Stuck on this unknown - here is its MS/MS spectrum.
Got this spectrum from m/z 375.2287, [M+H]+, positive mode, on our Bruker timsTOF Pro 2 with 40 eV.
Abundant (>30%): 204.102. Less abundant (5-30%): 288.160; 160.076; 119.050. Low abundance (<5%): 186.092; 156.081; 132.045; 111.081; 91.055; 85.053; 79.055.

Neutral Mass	374.2206
Precursor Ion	C21H31N2O4+
Fragments	204.102 C12H14NO2+, 160.076 C10H10NO+, 119.050 C8H7O+
Diagnostic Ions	91.055 = benzyl/tropylium
Formula	C21H30N2O4
Rdbe	8
Groups	amide; methoxy; tertiary amine; benzene ring; morpholine
Smiles	COC1CCC2OCCN(C(=O)c3ccccc3CN3CCOCC3)C2C1
